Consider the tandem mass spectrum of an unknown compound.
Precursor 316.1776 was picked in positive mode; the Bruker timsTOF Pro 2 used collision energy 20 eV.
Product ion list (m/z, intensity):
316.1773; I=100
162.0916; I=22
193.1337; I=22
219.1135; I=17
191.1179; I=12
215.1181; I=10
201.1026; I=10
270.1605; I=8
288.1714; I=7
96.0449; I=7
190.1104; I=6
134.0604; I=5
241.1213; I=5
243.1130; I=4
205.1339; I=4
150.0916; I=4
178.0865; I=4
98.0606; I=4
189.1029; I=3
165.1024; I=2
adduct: [M+H]+
neutral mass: 315.1695
precursor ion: C16H22N5O2+
formula: C16H21N5O2
smiles: CCn1nncc1C(=O)N1CCN(c2cccc(OC)c2)CC1
